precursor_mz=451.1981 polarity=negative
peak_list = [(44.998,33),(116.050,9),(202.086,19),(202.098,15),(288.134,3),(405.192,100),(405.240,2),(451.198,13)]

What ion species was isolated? [M+HCOO]-. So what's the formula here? C23H26N4O3. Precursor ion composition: C24H27N4O5-. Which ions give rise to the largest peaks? 405.192 C23H25N4O3-; 288.134 C15H18N3O3-; 202.098 C11H12N3O-; 202.086 C12H12NO2-; 116.050 C8H6N-. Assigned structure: CCOc1ccc(N2CC(NC(=O)NCCn3ccc4ccccc43)CC2=O)cc1. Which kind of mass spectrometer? Orbitrap ID-X. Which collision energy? 15% (normalized).
